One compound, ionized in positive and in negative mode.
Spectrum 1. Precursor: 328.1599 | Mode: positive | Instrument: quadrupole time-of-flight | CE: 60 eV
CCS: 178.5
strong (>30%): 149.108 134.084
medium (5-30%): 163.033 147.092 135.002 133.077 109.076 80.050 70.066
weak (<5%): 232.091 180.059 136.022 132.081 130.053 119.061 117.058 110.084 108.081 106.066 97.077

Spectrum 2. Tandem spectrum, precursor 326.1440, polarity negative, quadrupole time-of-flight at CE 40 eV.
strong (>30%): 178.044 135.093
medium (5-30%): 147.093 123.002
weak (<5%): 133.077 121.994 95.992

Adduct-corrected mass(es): 327.1526 from 328.1599 as [M+H]+; 327.1513 from 326.1440 as [M-H]-.
formula	C17H21N5S
fragments	from the [M-H]- precursor, 178.044 C8H8N3S-, 147.093 C9H11N2-, 135.093 C8H11N2-
smiles	CCc1nc(N2CCCC2c2nc(C)c(C)[nH]2)c2ccsc2n1
